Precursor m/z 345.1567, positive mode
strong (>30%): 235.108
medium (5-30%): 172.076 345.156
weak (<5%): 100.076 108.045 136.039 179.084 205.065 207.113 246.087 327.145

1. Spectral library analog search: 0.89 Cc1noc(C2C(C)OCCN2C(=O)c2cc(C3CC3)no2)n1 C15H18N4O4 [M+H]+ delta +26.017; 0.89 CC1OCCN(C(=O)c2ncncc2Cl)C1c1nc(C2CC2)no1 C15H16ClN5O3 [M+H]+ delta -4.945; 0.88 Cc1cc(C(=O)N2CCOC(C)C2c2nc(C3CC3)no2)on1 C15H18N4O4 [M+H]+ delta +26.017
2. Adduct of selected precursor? [M+H]+
3. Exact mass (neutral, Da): 344.1485
4. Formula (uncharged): C17H20N4O4
5. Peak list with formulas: 235.108 C12H15N2O3+; 136.039 C7H6NO2+; 100.076 C5H10NO+
6. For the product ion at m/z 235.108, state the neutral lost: C5H6N2O
7. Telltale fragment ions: 100.076 = methylene-morpholinium
8. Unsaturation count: 10
9. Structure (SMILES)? c1c(C2CC2)noc1C(=O)N1CCOC(C)C1c1nc(C2CC2)no1
10. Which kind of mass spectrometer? Bruker timsTOF Pro 2
11. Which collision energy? 20 eV
12. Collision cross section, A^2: 186.6
